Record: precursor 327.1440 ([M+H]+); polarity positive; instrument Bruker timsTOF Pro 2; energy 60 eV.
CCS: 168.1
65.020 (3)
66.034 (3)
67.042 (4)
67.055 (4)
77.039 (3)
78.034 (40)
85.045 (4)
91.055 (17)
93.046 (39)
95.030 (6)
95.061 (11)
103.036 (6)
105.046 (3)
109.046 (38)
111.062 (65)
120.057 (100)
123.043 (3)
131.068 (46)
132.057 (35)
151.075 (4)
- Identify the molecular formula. C15H17F3N4O
- Formula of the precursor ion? C15H18F3N4O+
- Structural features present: amide, pyridine, trifluoromethyl
- Any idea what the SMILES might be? O=C(NCc1nnc2ccccn12)C1CCCCC1C(F)(F)F
